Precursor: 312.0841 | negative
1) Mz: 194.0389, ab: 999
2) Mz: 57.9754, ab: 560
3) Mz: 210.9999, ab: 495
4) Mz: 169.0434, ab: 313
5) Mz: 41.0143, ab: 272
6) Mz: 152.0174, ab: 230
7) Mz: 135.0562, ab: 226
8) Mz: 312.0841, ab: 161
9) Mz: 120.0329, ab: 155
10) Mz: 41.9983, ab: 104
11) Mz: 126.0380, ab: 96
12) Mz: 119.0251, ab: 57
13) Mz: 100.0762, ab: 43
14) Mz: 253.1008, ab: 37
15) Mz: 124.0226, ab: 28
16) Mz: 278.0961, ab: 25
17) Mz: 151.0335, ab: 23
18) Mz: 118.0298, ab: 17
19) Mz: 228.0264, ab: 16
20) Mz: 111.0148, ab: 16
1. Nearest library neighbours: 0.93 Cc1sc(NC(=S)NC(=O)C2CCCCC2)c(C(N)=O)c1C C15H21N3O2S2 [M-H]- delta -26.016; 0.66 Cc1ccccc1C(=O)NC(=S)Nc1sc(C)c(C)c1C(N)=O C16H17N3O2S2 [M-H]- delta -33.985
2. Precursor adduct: [M-H]-
3. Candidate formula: C13H19N3O2S2
4. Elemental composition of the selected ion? C13H18N3O2S2-
5. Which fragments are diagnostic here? 41.9983 = cyanate
6. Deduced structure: c1(C(N)=O)c(NC(=S)NC(=O)CC(C)C)sc(C)c1C
7. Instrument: Orbitrap ID-X, MSn scans merged into one pseudo-MS2
8. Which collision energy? stepped or merged NCE 20/30/40/60
